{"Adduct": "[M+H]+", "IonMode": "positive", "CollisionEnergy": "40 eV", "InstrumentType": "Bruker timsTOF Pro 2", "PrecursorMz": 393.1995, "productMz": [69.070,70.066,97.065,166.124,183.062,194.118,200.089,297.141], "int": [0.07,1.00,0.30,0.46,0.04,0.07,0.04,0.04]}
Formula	C21H26F2N2O3
Smiles	C1(c2ccc(OC(F)F)cc2)CC1NC(=O)C1CCCN1C(=O)C1CCCC1
